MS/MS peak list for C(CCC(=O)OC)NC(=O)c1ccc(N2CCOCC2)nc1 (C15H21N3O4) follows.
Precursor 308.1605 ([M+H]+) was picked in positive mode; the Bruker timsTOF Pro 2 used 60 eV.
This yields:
- 119.061[999] = C7H7N2+
- 78.034[827] = C5H4N+
- 147.056[732] = C8H7N2O+
- 120.068[729] = C7H8N2+
- 92.050[533]
- 164.089[348]
- 120.045[342] = C7H6NO+
- 191.082[238] = C10H11N2O2+
- 136.076[209]
- 121.076[192] = C7H9N2+
- 133.076[192] = C8H9N2+
- 121.042[161]
CCS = 177.5
